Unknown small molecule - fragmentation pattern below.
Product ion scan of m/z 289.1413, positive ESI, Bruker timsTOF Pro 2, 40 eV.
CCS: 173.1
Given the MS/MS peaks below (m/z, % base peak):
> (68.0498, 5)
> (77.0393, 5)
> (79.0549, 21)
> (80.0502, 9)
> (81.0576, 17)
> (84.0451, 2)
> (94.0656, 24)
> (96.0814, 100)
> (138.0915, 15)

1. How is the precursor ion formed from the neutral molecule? [M+H]+
2. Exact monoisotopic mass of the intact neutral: 288.1335
3. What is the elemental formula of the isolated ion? C13H17N6O2+
4. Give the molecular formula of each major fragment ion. 96.0814 C6H10N+, 94.0656 C6H8N+, 81.0576 C5H7N+
5. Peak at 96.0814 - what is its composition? C6H10N+
6. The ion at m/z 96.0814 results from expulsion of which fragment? C7H7N5O2
7. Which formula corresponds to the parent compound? C13H16N6O2
8. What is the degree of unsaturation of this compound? 9
9. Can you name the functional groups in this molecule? pyrimidine
10. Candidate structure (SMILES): Cn1nnc2c(=O)n(Cc3ncc(C(C)(C)C)o3)cnc21
11. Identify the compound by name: 6-[(5-tert-butyl-1,3-oxazol-2-yl)methyl]-3-methyl-3H,6H,7H-[1,2,3]triazolo[4,5-d]pyrimidin-7-one
